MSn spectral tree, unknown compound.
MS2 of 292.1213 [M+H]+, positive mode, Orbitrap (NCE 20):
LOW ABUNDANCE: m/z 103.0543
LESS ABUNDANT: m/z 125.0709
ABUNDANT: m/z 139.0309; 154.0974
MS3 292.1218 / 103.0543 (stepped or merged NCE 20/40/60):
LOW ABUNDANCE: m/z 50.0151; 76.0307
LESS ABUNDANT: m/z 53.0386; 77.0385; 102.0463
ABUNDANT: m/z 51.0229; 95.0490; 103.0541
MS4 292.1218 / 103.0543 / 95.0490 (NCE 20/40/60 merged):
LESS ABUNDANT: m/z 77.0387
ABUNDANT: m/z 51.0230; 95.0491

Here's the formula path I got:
C15H19ClN3O+, minus C7H12ClN3O gives C8H7+
Q: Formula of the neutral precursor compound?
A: C15H18ClN3O
Q: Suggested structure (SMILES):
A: CC(c1ccc(Cl)cc1)N1CCc2c(n(C)[nH]c2=O)C1
